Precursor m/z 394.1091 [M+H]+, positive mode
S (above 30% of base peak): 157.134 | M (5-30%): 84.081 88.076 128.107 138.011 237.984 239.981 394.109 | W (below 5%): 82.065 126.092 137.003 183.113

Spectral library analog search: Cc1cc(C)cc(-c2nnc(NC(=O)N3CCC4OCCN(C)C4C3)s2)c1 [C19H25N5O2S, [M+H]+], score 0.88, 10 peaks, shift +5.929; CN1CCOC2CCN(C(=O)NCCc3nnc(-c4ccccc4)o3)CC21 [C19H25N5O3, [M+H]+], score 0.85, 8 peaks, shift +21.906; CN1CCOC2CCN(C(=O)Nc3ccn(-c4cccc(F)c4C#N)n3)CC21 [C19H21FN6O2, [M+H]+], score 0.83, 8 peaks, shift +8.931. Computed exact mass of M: 393.1026. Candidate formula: C17H20ClN5O2S. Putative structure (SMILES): CN1CCOC2CCN(C(=O)Nc3nnc(-c4cccc(Cl)c4)s3)CC21. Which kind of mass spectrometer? Bruker timsTOF Pro 2. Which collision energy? stepped 20/40/60 eV. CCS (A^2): 194.3.
